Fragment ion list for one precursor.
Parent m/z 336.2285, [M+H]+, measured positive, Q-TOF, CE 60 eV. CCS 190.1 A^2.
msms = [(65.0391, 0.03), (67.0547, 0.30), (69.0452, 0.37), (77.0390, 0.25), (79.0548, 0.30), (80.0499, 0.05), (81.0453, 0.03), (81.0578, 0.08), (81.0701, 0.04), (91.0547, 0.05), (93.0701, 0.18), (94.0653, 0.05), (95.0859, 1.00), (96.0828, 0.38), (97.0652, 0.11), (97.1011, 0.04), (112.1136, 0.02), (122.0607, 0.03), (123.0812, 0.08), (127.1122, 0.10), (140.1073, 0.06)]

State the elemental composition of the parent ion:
C18H30N3O3+
Major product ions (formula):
97.0652 C6H9O+, 96.0828 C6H10N+, 95.0859 C7H11+, 93.0701 C7H9+, 79.0548 C6H7+, 77.0390 C6H5+, 69.0452 C3H5N2+, 67.0547 C5H7+
m/z 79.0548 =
C6H7+
The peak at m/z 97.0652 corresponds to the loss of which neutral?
C12H21N3O2
Anyone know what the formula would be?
C18H29N3O3
Propose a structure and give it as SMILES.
COC1(C(=O)NC2CC(Cn3ccnc3)CC2O)CCCCCC1
